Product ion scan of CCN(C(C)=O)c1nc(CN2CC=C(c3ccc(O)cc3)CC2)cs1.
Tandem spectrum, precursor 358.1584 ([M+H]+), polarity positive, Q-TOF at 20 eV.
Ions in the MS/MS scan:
ms2 = [(183.0592, 46, "C8H11N2OS+"), (185.0558, 3), (212.0858, 100, "C9H14N3OS+"), (214.0825, 6), (358.1587, 25, "C19H24N3O2S+")]
